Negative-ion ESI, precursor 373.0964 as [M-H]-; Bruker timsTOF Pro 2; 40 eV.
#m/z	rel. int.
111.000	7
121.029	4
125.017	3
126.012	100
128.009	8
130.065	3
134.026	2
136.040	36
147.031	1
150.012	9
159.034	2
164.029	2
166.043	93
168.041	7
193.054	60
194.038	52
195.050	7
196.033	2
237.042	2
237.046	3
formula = C19H19ClN2O4
smiles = COc1cc(CNC(=O)C2CCN(c3ccc(Cl)cc3)C2=O)ccc1O
name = 1-(4-chlorophenyl)-N-[(4-hydroxy-3-methoxyphenyl)methyl]-2-oxopyrrolidine-3-carboxamide
